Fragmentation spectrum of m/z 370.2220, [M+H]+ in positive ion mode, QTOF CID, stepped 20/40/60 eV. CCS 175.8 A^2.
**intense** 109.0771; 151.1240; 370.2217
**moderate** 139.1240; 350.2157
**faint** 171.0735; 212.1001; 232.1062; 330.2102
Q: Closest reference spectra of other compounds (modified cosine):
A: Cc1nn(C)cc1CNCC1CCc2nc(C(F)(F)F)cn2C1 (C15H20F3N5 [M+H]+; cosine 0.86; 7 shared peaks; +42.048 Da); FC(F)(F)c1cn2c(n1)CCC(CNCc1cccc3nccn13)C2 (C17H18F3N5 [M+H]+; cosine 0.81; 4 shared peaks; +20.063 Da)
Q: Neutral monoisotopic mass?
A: 369.2140
Q: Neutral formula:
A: C18H26F3N5
Q: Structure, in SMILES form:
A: CCCn1nc(C)c(CNCC2CCc3nc(C(F)(F)F)cn3C2)c1C
